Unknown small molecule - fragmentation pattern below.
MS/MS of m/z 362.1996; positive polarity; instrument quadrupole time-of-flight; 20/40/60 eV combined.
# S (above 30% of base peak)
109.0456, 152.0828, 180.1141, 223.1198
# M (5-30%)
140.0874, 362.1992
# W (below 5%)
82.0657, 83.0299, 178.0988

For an [M+H]+ ion, the uncharged species has mass 362.1996 - 1.0073 = 361.1923 Da.
Candidates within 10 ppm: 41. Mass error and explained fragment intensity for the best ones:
C15H25F2N5O3 -0.6 ppm, 100%
C18H24FN5O2 +2.5 ppm, 100%
C13H25ClFN9 +4.9 ppm, 100%
C13H22F3N9 -7.5 ppm, 100%
C16H23F4N5 +9.3 ppm, 100%
Coverage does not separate C18H24FN5O2 from C13H22F3N9; the formula is C18H24FN5O2 (+2.5 ppm, RDBE 9).
Peak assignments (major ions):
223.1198 C10H15N4O2+, loss of C8H10FN
140.0874 C8H11FN+, loss of C10H14N4O2
109.0456 C7H6F+, loss of C11H19N5O2; fluorobenzyl
Fragmentation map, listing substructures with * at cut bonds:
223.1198 *C(=O)NCCCn1nc2n(c1=O)CCCC2
140.0874 *N(C)Cc1ccc(F)cc1
109.0456 *Cc1ccc(F)cc1
Conclusion: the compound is CN(Cc1ccc(F)cc1)C(=O)NCCCn1nc2n(c1=O)CCCC2, formula C18H24FN5O2.
